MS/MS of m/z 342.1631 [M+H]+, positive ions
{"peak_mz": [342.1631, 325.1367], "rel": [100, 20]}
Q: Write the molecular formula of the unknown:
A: C19H23N3OS
Q: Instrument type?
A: Orbitrap ID-X
Q: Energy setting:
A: NCE 20%
